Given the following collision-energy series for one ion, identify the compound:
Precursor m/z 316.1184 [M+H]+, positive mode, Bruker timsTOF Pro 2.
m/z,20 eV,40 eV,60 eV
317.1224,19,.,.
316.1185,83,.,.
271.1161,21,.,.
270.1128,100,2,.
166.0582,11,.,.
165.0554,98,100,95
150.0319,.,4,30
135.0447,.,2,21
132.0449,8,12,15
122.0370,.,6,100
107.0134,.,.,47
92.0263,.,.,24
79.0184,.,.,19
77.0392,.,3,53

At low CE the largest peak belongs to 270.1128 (C16H16NO3+); by high CE, 122.0370 (C7H6O2+) is largest.
1. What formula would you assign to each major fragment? 270.1128 C16H16NO3+; 165.0554 C9H9O3+; 135.0447 C8H7O2+; 132.0449 C8H6NO+; 122.0370 C7H6O2+; 92.0263 C6H4O+; 77.0392 C6H5+
2. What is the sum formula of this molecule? C17H17NO5
3. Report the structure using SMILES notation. COc1ccc(C(=O)Nc2cccc(CC(=O)O)c2)c(OC)c1
